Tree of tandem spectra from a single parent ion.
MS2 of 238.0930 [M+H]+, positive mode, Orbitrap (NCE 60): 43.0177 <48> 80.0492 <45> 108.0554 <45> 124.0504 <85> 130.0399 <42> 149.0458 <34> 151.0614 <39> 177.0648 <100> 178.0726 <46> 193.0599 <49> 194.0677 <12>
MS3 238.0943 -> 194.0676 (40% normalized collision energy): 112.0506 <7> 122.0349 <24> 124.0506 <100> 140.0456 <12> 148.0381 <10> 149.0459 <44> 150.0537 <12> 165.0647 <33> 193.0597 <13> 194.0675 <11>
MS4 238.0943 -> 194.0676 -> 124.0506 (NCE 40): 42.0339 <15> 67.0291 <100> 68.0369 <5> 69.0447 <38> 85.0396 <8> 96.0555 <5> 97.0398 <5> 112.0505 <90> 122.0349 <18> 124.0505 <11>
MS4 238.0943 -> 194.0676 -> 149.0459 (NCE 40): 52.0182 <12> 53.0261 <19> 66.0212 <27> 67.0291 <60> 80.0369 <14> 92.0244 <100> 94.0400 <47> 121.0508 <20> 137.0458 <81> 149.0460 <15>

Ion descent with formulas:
C9H12N5O3+ -(C2H4O)-> C7H8N5O2+ -(CH3NO)-> C6H5N4O+
Which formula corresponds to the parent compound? C9H11N5O3
What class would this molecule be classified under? Organoheterocyclic compounds > Pteridines and derivatives > Pterins and derivatives
Canonical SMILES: CC(O)C(O)c1cnc2[nH]c(N)nc(=O)c2n1
